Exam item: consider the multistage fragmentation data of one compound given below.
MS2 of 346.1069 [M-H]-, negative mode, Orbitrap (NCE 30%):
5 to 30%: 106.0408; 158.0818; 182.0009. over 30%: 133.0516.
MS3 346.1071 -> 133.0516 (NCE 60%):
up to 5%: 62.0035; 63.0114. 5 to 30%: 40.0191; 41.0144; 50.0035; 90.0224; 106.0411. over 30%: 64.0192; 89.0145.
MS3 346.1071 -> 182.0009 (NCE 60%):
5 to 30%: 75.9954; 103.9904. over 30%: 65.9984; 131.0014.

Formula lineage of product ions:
C16H17ClN5O2- -(C10H12ClNO2)-> C6H5N4-
C16H17ClN5O2- -(C8H12N4)-> C8H5ClNO2-
Proposed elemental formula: C16H18ClN5O2. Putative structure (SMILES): CCOc1c(Cl)cc(CNc2ccc3nc(C)nn3n2)cc1OC.
